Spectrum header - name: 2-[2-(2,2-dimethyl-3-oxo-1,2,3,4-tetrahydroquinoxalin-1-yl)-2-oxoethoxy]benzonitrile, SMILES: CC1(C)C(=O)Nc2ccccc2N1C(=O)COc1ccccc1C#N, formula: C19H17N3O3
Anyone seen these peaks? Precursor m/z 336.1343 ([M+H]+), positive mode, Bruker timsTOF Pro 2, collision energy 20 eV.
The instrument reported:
#Ion m/z	int
308.140	100
175.087	12
133.076	6
336.135	5
172.100	3
189.103	3
290.130	2
161.108	2
171.092	2
